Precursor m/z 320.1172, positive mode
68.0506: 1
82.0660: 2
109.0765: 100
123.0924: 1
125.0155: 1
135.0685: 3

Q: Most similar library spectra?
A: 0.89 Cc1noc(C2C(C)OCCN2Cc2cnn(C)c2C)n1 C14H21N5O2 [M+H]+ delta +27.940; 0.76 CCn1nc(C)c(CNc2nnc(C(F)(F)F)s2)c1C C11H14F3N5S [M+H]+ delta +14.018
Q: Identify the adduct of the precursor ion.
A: [M+H]+
Q: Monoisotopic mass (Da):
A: 319.1088
Q: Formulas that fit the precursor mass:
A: C10H22FNO7S (-0.6 ppm), C12H19FN3O4P (+0.6 ppm), C11H21ClF3N3S (+0.8 ppm), C16H18ClN3O2 (+3.7 ppm); 52 CHNOPSFCl formulas within 10 ppm
Q: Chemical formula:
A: C16H18ClN3O2
Q: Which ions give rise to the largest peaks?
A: 109.0765 C6H9N2+
Q: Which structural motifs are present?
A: amide, benzene ring, pyrazole, aryl chloride
Q: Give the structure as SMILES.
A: Cc1c(CCC(=O)Nc2cc(Cl)cc3c2OCC3)cnn1C
Q: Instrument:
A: Bruker timsTOF Pro 2
Q: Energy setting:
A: 60 eV
Q: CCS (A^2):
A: 182.6
